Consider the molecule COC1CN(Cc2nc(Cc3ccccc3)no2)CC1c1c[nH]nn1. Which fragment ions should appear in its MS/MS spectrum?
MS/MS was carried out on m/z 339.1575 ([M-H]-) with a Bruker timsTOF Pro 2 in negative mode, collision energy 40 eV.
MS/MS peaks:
strong (>30%): 92.0507 [C6H6N-] 117.0470 120.0574 [C6H6N3-] 131.0611 [C8H7N2-] 179.0942 [C8H11N4O-]
medium (5-30%): 90.0360 91.0376 167.0951 [C7H11N4O-]
CCS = 183.8
